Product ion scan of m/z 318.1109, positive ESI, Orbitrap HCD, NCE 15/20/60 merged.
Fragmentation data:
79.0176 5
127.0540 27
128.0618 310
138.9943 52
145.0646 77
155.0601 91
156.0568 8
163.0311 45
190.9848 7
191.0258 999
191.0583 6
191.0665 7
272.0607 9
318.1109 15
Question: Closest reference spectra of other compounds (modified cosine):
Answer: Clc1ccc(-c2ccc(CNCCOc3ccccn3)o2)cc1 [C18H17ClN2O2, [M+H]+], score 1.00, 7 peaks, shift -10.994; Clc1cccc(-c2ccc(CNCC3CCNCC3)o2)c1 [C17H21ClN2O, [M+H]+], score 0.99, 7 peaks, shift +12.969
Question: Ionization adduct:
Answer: [M+H]+
Question: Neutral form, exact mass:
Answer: 317.1043
Question: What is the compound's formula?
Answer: C15H16ClN5O
Question: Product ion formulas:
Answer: 191.0258 C11H8ClO+; 145.0646 C10H9O+; 128.0618 C10H8+
Question: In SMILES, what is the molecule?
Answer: CCCn1nnnc1NCc1ccc(-c2ccccc2Cl)o1
